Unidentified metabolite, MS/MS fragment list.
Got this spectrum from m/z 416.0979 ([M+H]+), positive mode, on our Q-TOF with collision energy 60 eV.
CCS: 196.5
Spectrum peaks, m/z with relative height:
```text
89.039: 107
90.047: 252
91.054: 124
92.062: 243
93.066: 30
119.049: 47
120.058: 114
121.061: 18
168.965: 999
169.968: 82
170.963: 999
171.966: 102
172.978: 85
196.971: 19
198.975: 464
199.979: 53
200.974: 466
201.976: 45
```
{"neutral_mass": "415.0895", "precursor_ion": "C20H23BrN3O2+", "fragments": "198.975 C8H8BrO+, 168.965 C7H6Br+, 120.058 C6H6N3+, 119.049 C8H7O+, 92.062 C7H8+, 91.054 C7H7+, 90.047 C7H6+, 89.039 C7H5+", "diagnostic_ions": "91.054 = benzyl/tropylium", "formula": "C20H22BrN3O2", "rdbe": "11", "groups": "methoxy, tertiary amine, benzene ring, aryl bromide", "smiles": "c1cc(-c2nnc(C(C)N(C)Cc3cc(Br)ccc3OC)o2)ccc1C"}
